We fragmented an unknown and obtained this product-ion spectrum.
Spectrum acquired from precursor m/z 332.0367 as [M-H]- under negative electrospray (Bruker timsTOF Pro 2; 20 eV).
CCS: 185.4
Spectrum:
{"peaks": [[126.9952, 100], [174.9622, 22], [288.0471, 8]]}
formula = C13H16ClNO5S
smiles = CC1CCC(O)CN1S(=O)(=O)c1ccc(C(=O)O)c(Cl)c1
